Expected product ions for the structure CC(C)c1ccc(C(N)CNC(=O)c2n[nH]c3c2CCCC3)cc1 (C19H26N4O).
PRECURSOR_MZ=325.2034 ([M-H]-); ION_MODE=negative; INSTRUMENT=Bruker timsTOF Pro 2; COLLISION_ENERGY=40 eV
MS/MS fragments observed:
325.203,6; 164.084,21;
121.078,100; 119.061,19;
93.046,4
CCS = 195.8
